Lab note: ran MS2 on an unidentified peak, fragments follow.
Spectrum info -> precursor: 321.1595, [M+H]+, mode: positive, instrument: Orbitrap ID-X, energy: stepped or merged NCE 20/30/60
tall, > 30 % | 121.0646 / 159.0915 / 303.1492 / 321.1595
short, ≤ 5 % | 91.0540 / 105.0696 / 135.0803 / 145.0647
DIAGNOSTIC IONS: 121.0646 = methoxybenzyl
FORMULA: C20H20N2O2
SMILES: COc1ccc(CCC(=O)Nc2cccc3ccc(C)nc23)cc1
